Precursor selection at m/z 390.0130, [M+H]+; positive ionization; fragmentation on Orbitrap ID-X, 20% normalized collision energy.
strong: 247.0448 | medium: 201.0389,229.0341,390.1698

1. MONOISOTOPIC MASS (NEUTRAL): 389.0055
2. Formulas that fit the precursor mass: C13H8ClF3N5O2P (+0.3 ppm), C16H14Cl2FNO3S (+0.5 ppm), C11H12F4N3O2PS2 (+3.2 ppm), C8H12ClF4N3O6S (-3.7 ppm), C18H7N5O2S2 (+4.1 ppm); 99 CHNOPSFCl formulas within 5 ppm
3. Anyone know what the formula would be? C16H14Cl2FNO3S
4. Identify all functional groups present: amide; sulfone; benzene ring; aryl fluoride; aryl chloride
5. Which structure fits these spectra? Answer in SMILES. O=C(CCCS(=O)(=O)c1ccc(F)cc1)Nc1cccc(Cl)c1Cl
